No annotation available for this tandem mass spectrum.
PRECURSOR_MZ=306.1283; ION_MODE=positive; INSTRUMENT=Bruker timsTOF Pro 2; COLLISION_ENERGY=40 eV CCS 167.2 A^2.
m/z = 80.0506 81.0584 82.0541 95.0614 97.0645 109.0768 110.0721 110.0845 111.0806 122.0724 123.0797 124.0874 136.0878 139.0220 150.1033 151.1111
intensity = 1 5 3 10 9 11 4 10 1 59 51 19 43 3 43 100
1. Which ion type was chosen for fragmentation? [M+H]+
2. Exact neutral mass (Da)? 305.1198
3. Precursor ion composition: C15H20N3O2S+
4. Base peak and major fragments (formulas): 150.1033 C8H12N3+; 136.0878 C7H10N3+; 124.0874 C6H10N3+; 122.0724 C6H8N3+; 110.0721 C5H8N3+
5. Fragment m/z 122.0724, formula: C6H8N3+
6. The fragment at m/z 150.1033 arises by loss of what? C7H8O2S
7. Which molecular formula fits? C15H19N3O2S
8. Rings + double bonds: 8
9. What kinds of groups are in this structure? methoxy; benzene ring
10. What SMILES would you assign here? COc1ccc(S(=O)Cc2nnc(C3CCC3)n2C)cc1
